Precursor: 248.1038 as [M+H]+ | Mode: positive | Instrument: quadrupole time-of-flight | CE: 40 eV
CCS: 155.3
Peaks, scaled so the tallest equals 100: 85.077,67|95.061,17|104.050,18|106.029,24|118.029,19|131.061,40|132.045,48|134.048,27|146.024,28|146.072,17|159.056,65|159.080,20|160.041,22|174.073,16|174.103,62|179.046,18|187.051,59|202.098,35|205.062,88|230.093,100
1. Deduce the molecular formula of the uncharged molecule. C12H13N3O3
2. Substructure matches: carboxylic acid, secondary amine, aniline nitrogen, benzene ring, piperazine
3. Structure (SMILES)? O=C(O)c1cccc2nc(N3CCNCC3)oc12
4. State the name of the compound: 2-(piperazin-1-yl)-1,3-benzoxazole-7-carboxylic acid
